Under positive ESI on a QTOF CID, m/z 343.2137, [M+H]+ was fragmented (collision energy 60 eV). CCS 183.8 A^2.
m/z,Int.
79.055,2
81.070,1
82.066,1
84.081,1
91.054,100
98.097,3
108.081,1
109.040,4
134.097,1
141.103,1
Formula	C19H26N4O2
Fragments	109.040 C5H5N2O+, 91.054 C7H7+
Diagnostic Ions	91.054 = benzyl/tropylium
Smiles	Cc1noc(C)c1NC(=O)N1CCN(Cc2ccccc2)C(C)(C)C1
